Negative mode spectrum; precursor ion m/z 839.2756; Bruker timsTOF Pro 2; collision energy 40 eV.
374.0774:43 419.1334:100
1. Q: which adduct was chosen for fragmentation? [2M-H]-
2. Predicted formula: C20H19F3N4O3
3. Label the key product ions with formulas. 419.1334 C20H18F3N4O3-
